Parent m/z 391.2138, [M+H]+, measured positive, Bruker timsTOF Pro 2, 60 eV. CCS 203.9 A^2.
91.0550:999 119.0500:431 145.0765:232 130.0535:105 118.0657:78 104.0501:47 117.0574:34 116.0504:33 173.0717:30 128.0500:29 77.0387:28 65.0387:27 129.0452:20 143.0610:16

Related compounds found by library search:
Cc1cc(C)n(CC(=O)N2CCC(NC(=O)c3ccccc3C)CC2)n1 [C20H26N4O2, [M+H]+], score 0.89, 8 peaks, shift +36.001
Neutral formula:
C23H26N4O2
Parent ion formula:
C23H27N4O2+
Peak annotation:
145.0765 C9H9N2+; 130.0535 C8H6N2+; 119.0500 C8H7O+; 118.0657 C8H8N+; 91.0550 C7H7+
Calc. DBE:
13
Inferred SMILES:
Cc1cccc(C(=O)NC2CCN(C(=O)c3cc(C#N)cc(N(C)C)c3)CC2)c1
